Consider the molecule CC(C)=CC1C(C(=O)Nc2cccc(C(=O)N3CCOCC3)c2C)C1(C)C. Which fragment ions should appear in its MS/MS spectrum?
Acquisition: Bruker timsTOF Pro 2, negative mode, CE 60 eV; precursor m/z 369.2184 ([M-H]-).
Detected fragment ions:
strong (>30%): 106.0665 150.0561
medium (5-30%): 175.0876
weak (<5%): 130.0661 132.0455
CCS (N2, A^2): 203.4
